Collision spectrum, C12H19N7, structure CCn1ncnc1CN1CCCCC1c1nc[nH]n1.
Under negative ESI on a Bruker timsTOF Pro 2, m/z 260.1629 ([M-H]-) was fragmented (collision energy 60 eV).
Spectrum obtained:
mz,relative abundance,ion
69.045,10,
81.032,43,C3H3N3-
82.040,14,C3H4N3-
93.020,30,C3HN4-
94.040,100,C4H4N3-
106.028,4,C4H2N4-
107.048,28,C5H5N3-
118.040,6,C6H4N3-
120.056,11,C6H6N3-
134.071,2,C7H8N3-
147.067,2,
151.098,13,C7H11N4-
CCS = 169.8
